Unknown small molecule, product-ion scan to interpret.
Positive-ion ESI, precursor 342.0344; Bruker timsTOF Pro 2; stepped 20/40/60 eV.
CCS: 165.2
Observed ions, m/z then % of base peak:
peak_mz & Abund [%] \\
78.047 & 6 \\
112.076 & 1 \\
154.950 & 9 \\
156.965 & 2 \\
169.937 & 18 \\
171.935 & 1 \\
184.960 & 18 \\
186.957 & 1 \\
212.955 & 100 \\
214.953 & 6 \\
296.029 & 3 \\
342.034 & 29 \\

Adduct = [M+H]+
Neutral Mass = 341.0263
Precursor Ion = C14H17BrNO4+
Fragments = 212.955 C8H6BrO2+; 184.960 C7H6BrO+; 169.937 C6H3BrO+
Formula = C14H16BrNO4
Rdbe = 7
Groups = carboxylic acid; amide; methoxy; benzene ring; pyrrolidine; aryl bromide
Smiles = O=C(c1cc(OC)ccc1Br)N1CCC(C)(C(=O)O)C1
